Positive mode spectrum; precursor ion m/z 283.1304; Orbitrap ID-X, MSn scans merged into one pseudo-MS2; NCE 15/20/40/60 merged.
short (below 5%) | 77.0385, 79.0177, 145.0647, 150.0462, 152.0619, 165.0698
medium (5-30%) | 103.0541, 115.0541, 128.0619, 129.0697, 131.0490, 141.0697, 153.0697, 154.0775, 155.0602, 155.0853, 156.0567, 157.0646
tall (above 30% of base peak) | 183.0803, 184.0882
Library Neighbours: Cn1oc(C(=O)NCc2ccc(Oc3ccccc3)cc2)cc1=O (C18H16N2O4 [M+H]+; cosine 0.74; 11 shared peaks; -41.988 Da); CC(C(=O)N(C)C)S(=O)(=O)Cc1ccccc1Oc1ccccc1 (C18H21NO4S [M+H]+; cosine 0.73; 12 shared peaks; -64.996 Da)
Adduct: [M+H-H2O]+
Candidate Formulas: C14H16N6O2 (+0.7 ppm), C11H25FN2O2S2 (-1.5 ppm), C9H19F3N6S (-2.4 ppm), C11H17FN6O3 (-3.1 ppm), C9H17ClN10 (+3.6 ppm); 18 CHNOPSFCl formulas within 5 ppm
Formula: C14H16N6O2
Fragments: 184.0882 C13H12O+, 183.0803 C13H11O+, 157.0646 C11H9O+, 128.0619 C10H8+, 115.0541 C9H7+
Rdbe: 10
Groups: alcohol; benzene ring; furan
Smiles: CC(O)c1ccc(-c2ccc(CNn3nnnc3N)o2)cc1
